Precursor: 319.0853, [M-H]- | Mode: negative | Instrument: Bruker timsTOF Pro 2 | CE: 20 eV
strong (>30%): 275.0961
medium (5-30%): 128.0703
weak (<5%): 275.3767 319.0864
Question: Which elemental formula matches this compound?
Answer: C16H17ClN2O3
Question: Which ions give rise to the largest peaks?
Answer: 275.0961 C15H16ClN2O-
Question: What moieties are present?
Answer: carboxylic acid, tertiary amine, benzene ring, aryl chloride
Question: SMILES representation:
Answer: CC(c1ccc(Cl)cc1)N(Cc1nc(C(=O)O)co1)C1CC1
Question: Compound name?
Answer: 2-({[1-(4-chlorophenyl)ethyl](cyclopropyl)amino}methyl)-1,3-oxazole-4-carboxylic acid
